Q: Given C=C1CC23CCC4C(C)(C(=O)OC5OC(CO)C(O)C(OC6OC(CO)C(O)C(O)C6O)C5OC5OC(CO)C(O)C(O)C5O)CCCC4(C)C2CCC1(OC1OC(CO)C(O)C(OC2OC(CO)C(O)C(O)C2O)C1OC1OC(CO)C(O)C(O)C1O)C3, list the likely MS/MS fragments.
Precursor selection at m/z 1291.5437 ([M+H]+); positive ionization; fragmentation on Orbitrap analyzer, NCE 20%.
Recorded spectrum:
strong (>30%): 325.1128 145.0492 163.0598
medium (5-30%): 85.0282
